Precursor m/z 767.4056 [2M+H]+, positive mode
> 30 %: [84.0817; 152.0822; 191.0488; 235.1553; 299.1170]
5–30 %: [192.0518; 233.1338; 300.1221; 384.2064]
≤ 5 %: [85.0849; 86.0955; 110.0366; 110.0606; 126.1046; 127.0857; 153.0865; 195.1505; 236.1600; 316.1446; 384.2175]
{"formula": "C17H29N5O3S", "precursor_ion": "C34H59N10O6S2+", "diagnostic_ions": "84.0817 = tetrahydropyridinium (piperidine type)", "smiles": "CCCn1cc(NC(=O)N2CCCC(S(=O)(=O)NC3CCCC3)C2)cn1", "instrument": "Bruker timsTOF Pro 2", "collision_energy": "60 eV", "ccs": "278.2"}
